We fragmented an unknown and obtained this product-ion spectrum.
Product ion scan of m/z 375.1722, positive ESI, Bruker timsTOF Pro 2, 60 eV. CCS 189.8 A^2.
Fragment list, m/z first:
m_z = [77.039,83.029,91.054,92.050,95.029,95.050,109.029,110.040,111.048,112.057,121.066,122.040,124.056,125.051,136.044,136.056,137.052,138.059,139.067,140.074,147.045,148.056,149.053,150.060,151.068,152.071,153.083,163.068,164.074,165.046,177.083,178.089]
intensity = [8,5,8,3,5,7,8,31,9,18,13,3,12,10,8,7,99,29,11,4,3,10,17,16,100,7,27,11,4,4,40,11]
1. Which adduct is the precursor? [M+H]+
2. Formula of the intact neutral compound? C20H23FN2O4
3. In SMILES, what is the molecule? CCOc1ccc(OCC(O)CN2CCC(=O)Nc3cc(F)ccc32)cc1
